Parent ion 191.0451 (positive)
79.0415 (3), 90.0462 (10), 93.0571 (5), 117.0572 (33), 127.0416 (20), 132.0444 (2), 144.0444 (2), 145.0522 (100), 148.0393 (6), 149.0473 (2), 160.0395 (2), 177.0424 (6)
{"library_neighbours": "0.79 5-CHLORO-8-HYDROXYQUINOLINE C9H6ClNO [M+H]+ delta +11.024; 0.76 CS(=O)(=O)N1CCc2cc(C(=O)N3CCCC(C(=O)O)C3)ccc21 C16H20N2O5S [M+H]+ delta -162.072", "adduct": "[M+H]+", "candidate_formulas": "C9H6N2O3 (-0.1 ppm), C7H8F2N2S (+1.0 ppm), C6H10ClF3O (+3.1 ppm); 5 CHNOPSFCl formulas within 5 ppm", "formula": "C9H6N2O3", "precursor_ion": "C9H7N2O3+", "fragments": "145.0522 C9H7NO+; 127.0416 C9H5N+; 117.0572 C8H7N+", "class": "Organoheterocyclic compounds > Quinolines and derivatives > Nitroquinolines and derivatives", "smiles": "O=[N+]([O-])c1ccc(O)c2ncccc12", "name": "Nitroxoline", "instrument": "Orbitrap ID-X", "collision_energy": "NCE 60"}
